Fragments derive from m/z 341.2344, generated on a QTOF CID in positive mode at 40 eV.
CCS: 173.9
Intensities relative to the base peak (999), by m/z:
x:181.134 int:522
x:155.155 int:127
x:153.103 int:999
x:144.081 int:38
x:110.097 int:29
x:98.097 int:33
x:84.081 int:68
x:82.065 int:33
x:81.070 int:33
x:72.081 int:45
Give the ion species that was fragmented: [M+H]+
Which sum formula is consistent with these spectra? C20H28N4O
What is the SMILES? c1cc(CCNC(=O)N2C3CCC2CN(CC)CC3)cc2cc[nH]c12
